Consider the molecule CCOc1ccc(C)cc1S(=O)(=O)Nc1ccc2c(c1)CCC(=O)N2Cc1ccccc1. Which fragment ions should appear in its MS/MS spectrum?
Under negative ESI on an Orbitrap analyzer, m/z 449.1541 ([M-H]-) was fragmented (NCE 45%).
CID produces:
intense, > 30 %:
358.0981 [C18H18N2O4S-],199.0425 [C9H11O3S-]
moderate, 5–30 %:
330.1037 [C17H18N2O3S-],330.0648,251.1179 [C16H15N2O-],107.0500 [C7H7O-]
faint, ≤ 5 %:
159.0559 [C9H7N2O-]
